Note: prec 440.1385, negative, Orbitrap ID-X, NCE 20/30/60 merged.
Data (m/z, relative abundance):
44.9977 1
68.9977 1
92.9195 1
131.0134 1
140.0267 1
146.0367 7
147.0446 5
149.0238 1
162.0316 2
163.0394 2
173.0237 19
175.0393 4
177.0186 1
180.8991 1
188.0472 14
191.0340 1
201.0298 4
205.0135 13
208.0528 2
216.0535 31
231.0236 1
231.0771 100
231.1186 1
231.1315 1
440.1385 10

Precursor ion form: [M-H]-
What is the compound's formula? C23H24ClN3O4
Give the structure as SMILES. c1ccc(Cl)c(C)c1NC(=O)CCCn1nc(-c2ccc(OC)c(OC)c2)ccc1=O
